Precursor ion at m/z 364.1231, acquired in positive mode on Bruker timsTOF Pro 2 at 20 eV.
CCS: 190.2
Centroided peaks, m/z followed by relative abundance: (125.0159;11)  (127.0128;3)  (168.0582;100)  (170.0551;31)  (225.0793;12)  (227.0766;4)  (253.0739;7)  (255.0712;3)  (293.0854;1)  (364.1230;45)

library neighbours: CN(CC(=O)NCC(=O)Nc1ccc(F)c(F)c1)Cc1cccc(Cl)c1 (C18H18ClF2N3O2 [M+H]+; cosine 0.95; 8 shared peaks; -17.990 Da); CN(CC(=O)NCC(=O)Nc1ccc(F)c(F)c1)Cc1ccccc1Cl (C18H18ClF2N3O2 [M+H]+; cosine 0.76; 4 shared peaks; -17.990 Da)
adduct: [M+H]+
neutral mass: 363.1150
formula: C18H19ClFN3O2
fragments: 253.0739 C12H14ClN2O2+, 225.0793 C11H14ClN2O+
smiles: CN(CC(=O)NCC(=O)Nc1ccc(F)cc1)Cc1ccccc1Cl
